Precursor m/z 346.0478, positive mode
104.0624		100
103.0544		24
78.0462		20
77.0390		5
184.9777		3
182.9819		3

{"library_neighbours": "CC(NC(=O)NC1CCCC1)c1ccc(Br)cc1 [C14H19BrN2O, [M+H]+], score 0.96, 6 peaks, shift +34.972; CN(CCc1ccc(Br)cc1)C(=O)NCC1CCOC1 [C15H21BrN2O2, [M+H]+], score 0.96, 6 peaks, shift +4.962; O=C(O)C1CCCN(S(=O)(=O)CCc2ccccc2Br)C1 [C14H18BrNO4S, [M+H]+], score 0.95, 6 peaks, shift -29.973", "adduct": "[M+H]+", "formula": "C14H20BrNO2S", "fragments": "104.0624 C8H8+; 103.0544 C8H7+; 78.0462 C6H6+", "diagnostic_ions": "77.0390 = phenyl", "rdbe": "5", "smiles": "CC(NCC1(CS(C)(=O)=O)CC1)c1ccc(Br)cc1", "instrument": "Bruker timsTOF Pro 2", "collision_energy": "60 eV", "ccs": "170.9"}
